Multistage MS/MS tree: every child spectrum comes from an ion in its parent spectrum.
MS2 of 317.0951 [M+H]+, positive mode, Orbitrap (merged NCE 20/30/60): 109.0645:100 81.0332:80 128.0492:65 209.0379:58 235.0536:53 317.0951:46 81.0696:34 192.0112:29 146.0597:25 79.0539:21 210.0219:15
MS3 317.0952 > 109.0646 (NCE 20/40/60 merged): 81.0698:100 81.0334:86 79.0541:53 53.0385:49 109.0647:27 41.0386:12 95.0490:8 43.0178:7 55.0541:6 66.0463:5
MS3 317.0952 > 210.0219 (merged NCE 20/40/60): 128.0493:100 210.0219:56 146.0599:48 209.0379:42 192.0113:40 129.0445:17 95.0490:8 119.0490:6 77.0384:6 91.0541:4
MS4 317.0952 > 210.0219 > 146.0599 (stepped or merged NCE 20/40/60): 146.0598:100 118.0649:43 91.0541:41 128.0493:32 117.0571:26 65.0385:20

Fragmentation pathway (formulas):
C16H17N2O3S+ -(C9H8N2O2S)-> C7H9O+
- Which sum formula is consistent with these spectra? C16H16N2O3S
- Output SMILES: CC(Cc1ccoc1)NS(=O)(=O)c1cccc2cccnc12
